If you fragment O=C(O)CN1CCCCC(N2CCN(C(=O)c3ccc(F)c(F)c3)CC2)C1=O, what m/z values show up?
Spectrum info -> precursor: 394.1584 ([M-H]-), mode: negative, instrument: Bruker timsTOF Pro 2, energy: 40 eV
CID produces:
data <- data.frame(mz = c(93.0145, 111.0555, 113.0205, 124.0767, 139.0364, 149.1080, 156.0275, 167.1187, 169.0355, 182.0424, 196.0587, 199.0696, 225.0849, 280.1043, 281.1128, 322.1739, 332.1588, 350.1701, 366.1637, 394.1600),
  rel_int = c(0.04, 0.03, 0.76, 0.08, 0.07, 0.13, 0.48, 0.21, 0.03, 0.29, 0.03, 0.13, 1.00, 0.05, 0.26, 0.10, 0.06, 0.42, 0.12, 0.09),
  assignment = c("C6H2F-", "C5H7N2O-", "C6H3F2-", "C7H10NO-", NA, "C9H13N2-", "C7H4F2NO-", "C9H15N2O-", "C8H5F2NO-", "C9H6F2NO-", "C10H8F2NO-", "C9H9F2N2O-", "C11H11F2N2O-", NA, NA, "C17H22F2N3O-", "C18H20F2N3O-", "C18H22F2N3O2-", "C18H22F2N3O3-", "C19H22F2N3O4-"))
CCS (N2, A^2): 196.2
